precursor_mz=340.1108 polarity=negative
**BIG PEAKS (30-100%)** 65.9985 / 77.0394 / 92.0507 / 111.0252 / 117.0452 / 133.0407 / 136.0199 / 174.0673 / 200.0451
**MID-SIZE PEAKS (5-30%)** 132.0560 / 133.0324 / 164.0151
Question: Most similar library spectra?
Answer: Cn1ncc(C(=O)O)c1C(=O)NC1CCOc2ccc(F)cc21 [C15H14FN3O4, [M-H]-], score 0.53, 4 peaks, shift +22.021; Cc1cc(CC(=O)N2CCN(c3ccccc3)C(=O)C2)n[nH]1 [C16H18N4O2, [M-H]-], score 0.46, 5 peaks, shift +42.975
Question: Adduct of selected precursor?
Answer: [M-H]-
Question: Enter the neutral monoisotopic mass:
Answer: 341.1176
Question: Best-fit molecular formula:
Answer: C18H16FN3O3
Question: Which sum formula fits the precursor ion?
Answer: C18H15FN3O3-
Question: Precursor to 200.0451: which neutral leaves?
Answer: C8H9FO
Question: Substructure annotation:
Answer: amide, benzene ring, aryl fluoride
Question: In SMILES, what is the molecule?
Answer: CCOc1c(F)cccc1-c1nc(CC(=O)Nc2ccccc2)no1
Question: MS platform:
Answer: Bruker timsTOF Pro 2
Question: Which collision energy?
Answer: 60 eV
Question: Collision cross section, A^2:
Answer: 180.8
